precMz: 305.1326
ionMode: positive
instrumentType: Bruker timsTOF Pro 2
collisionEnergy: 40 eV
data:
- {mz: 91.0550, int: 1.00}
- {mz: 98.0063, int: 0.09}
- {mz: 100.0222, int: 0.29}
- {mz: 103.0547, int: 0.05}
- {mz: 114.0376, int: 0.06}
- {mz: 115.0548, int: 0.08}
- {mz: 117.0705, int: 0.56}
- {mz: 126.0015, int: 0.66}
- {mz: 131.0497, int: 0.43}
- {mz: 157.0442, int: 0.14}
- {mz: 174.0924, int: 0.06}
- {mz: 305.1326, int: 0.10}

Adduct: [M+H]+
Candidate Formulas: C11H23F2O5P (+0.7 ppm), C16H17F5 (+0.9 ppm), C16H20N2O2S (+2.5 ppm), C8H16F4N6O2 (-5.8 ppm), C13H24N2O2S2 (-8.5 ppm); 42 CHNOPSFCl formulas within 10 ppm
Formula: C16H20N2O2S
Smiles: COCC(Cc1ccccc1)N(C)C(=O)c1scnc1C
